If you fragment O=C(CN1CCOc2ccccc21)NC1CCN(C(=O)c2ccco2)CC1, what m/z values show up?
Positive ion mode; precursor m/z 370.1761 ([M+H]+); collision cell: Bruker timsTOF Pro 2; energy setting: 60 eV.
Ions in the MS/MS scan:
148.077 100
120.045 41
95.013 10
93.034 8
77.039 5
135.068 5
107.050 4
133.053 3
103.055 3
91.055 3
92.050 2
